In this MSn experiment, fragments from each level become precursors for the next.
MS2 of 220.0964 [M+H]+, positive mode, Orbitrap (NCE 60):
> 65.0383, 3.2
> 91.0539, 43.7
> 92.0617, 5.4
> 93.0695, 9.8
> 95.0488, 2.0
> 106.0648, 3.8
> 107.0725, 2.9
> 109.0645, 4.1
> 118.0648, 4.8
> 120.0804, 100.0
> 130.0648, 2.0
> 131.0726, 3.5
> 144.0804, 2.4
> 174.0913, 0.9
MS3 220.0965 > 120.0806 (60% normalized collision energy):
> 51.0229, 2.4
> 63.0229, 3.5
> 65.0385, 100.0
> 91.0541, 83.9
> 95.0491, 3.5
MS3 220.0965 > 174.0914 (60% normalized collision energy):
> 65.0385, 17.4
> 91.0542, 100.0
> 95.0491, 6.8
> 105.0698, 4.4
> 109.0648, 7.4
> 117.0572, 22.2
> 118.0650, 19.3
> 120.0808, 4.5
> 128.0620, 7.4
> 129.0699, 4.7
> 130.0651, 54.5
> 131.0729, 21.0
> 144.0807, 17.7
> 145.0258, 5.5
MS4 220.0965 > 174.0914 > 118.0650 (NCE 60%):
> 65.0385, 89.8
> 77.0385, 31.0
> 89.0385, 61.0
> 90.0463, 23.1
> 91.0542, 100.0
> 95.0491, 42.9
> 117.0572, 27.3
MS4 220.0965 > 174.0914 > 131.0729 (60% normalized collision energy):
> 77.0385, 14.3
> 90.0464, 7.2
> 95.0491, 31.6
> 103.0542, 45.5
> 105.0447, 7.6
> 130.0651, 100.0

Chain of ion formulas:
C12H14NO3+ -(C4H4O3)-> C8H10N+
C12H14NO3+ -(CH2O2)-> C11H12NO+ -(C3H4O)-> C8H8N+
C12H14NO3+ -(CH2O2)-> C11H12NO+ -(C2H3O)-> C9H9N+
{"formula": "C12H13NO3", "smiles": "Cc1ccccc1N1CC(C(=O)O)CC1=O"}
